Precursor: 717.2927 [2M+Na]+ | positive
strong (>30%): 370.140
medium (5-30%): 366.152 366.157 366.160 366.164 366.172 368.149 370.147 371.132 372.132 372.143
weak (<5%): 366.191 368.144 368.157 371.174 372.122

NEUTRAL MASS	347.1513
FORMULA	C17H22ClN5O
FRAGMENTS	370.140 C17H22ClN5NaO+
GROUPS	lactam, tertiary amine, benzene ring, aryl chloride
SMILES	CCC1C(=O)NCCCN1Cc1nnc(-c2ccc(Cl)cc2)n1C
INSTRUMENT	Bruker timsTOF Pro 2
COLLISION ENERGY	20 eV
CCS	264.7
